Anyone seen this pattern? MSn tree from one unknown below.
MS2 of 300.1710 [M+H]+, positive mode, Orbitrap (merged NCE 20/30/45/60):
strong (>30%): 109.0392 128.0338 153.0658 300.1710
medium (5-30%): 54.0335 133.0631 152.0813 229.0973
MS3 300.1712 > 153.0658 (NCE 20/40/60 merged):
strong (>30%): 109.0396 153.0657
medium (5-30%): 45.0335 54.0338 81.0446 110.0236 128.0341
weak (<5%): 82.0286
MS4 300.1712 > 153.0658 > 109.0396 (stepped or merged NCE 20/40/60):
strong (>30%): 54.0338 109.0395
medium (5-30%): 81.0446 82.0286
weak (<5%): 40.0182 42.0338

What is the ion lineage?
C17H22N3O2+ -(C10H13N)-> C7H9N2O2+ -(C2H4O)-> C5H5N2O+
FORMULA	C17H21N3O2
SMILES	CCC1CN(c2ccccc2)CCN1C(=O)c1coc(C)n1
